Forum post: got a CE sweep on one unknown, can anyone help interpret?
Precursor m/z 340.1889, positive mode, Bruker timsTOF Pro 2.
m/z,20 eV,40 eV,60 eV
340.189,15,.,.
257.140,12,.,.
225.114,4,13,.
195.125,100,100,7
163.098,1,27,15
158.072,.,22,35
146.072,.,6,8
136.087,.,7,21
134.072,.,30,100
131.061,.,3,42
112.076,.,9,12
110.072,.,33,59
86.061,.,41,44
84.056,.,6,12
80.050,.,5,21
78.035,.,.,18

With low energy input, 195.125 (C9H15N4O+) is the prominent product ion; with high energy input, 134.072 (C7H8N3+) is.
- Ion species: [M+H]+
- Assigned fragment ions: 257.140 C14H17N4O+; 225.114 C13H13N4+; 195.125 C9H15N4O+; 163.098 C8H11N4+; 158.072 C9H8N3+; 136.087 C7H10N3+; 134.072 C7H8N3+; 112.076 C6H10NO+
- Molecular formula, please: C17H21N7O
- Tentative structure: COC1CC(c2nc(C)n[nH]2)N(Cc2ncnn2-c2ccccc2)C1
